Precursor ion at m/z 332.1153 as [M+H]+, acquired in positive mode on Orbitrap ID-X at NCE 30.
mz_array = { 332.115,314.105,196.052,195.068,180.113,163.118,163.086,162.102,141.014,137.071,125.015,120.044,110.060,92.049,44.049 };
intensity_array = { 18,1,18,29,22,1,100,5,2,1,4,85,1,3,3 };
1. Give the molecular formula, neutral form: C17H18ClN3O2
2. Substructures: amide, benzene ring, pyridine, aryl chloride
3. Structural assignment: O=C(Cc1ccc(Cl)cc1)NCCNC(=O)c1ccc(C)nc1
